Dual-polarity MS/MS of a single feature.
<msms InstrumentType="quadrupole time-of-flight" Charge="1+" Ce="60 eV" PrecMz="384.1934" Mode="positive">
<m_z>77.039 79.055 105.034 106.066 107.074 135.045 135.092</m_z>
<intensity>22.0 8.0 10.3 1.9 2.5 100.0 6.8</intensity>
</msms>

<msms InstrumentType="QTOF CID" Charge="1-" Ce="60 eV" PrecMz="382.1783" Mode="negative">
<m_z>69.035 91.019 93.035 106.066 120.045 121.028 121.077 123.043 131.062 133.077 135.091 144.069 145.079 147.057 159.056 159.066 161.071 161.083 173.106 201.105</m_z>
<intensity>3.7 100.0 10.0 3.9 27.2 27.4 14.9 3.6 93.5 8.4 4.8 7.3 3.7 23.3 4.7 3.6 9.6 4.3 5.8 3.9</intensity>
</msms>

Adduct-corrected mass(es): 383.1861 from 384.1934 as [M+H]+; 383.1856 from 382.1783 as [M-H]-.
formula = C21H25N3O4
fragments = from the [M+H]+ precursor, 135.092 C8H11N2+; 135.045 C8H7O2+; 105.034 C7H5O+; 79.055 C6H7+; 77.039 C6H5+
smiles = CCCC(=O)Nc1cccc(NCC(=O)NCc2ccc3c(c2)OCO3)c1C
